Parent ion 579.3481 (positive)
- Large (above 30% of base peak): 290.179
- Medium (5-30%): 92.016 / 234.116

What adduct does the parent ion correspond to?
[2M+H]+
Molecular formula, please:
C14H27NO3S
Give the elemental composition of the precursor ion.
C28H55N2O6S2+
Molecular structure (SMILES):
CC(C)(C)S(=O)(=O)CCNC(=O)CC1CCCCC1
Instrument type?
Bruker timsTOF Pro 2
Energy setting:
20/40/60 eV combined
Collision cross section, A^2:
241.2
